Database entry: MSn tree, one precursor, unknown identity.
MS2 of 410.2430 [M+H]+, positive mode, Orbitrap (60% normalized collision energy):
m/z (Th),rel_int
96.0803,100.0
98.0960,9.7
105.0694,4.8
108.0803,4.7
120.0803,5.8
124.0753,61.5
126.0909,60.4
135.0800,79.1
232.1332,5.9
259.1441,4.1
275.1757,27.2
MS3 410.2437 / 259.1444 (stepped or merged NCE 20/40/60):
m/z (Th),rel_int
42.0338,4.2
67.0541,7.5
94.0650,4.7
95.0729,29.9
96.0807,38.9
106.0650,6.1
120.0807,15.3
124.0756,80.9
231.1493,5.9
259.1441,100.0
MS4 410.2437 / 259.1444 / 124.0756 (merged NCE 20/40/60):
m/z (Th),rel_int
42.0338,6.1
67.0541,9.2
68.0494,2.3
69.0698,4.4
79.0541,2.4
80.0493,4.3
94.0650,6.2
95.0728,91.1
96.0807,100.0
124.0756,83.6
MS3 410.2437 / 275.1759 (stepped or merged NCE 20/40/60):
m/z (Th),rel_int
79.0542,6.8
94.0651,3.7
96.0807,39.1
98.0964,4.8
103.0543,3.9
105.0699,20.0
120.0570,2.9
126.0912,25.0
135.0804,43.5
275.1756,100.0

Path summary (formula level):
C24H32N3O3+, minus C9H13NO gives C15H19N2O2+, minus C8H9NO gives C7H10NO+
C24H32N3O3+, minus C8H9NO gives C16H23N2O2+
- Chemical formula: C24H31N3O3
- Inferred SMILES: COc1ccc(CCNC(=O)C2CCN(CC(=O)Nc3ccc(C)cc3)CC2)cc1
